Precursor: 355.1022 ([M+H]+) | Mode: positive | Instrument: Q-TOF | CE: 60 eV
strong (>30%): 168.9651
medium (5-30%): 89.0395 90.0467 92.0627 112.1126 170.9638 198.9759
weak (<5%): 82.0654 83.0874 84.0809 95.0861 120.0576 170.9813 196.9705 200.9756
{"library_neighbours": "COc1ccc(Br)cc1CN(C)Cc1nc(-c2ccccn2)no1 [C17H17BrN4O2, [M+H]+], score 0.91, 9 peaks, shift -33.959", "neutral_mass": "354.0943", "formula": "C16H23BrN2O2", "smiles": "COc1ccc(Br)cc1CC(=O)N1CCCC(C(C)N)C1"}
